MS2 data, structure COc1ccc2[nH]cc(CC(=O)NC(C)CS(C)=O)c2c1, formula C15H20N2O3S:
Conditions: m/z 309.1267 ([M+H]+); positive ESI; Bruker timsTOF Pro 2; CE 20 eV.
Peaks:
# intense (>30%)
245.1292 160.0765
# moderate (5-30%)
122.0644 104.0538
# faint (<5%)
188.0715 309.1275 246.0961
Collision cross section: 168.8
